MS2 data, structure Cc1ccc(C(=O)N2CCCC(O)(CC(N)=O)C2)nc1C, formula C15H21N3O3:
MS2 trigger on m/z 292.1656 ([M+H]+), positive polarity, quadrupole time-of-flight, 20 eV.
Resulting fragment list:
292.166 : 100
274.156 : 66
257.130 : 44
233.129 : 13
152.071 : 10
141.103 : 56
134.060 : 15
82.065 : 12
